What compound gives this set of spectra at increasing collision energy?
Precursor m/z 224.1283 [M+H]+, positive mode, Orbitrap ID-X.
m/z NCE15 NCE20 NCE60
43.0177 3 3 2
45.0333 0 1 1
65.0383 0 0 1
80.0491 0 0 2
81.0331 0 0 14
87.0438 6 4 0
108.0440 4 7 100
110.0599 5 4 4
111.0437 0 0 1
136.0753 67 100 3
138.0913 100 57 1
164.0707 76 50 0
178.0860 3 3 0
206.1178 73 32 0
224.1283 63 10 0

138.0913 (C8H12NO+) rules the low-energy spectrum, and 108.0440 (C6H6NO+) rules the high-energy one.
FRAGMENTS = 206.1178 C12H16NO2+; 164.0707 C9H10NO2+; 138.0913 C8H12NO+; 136.0753 C8H10NO+; 108.0440 C6H6NO+
FORMULA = C12H17NO3
CLASS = Benzenoids > Benzene and substituted derivatives > Anilides
NAME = Bucetin
SMILES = CCOc1ccc(NC(=O)CC(C)O)cc1
